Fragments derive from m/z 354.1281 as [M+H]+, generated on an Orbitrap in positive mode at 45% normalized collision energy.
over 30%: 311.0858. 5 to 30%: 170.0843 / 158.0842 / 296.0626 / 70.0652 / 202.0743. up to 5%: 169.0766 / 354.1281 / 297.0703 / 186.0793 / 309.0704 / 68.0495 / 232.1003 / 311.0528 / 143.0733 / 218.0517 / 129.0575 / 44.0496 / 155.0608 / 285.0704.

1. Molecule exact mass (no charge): 353.1198
2. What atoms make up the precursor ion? C19H20N3O2S+
3. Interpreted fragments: 311.0858 C17H15N2O2S+; 297.0703 C16H13N2O2S+; 296.0626 C16H12N2O2S+; 170.0843 C11H10N2+; 169.0766 C11H9N2+; 158.0842 C10H10N2+; 70.0652 C4H8N+
4. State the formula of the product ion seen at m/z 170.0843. C11H10N2+
5. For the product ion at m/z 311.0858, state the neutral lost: C2H5N
6. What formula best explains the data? C19H19N3O2S
7. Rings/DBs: 12
8. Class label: Piperazines
9. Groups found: secondary amine, aniline nitrogen, benzene ring, pyridine, piperazine
10. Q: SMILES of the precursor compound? O=S(=O)(c1ccccc1)c1cnc2c(N3CCNCC3)cccc2c1
11. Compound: Intepirdine
